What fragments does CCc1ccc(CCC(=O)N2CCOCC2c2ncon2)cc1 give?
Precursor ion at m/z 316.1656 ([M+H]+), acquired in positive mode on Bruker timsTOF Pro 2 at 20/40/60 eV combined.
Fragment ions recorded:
77.0388 3,
79.0541 4,
86.0601 95,
91.0543 25,
103.0542 5,
104.0617 7,
105.0699 18,
117.0701 9,
119.0860 89,
133.1017 32,
156.0776 100,
161.0964 3,
316.1660 7
Collision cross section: 173.9
